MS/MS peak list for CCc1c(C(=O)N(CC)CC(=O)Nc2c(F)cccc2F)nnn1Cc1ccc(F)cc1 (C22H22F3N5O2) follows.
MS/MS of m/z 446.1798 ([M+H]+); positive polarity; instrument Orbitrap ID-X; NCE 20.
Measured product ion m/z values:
109.044 13 C7H6F+
232.088 10 C12H11FN3O+
250.098 5
289.146 100 C15H18FN4O+
317.141 62 C16H18FN4O2+
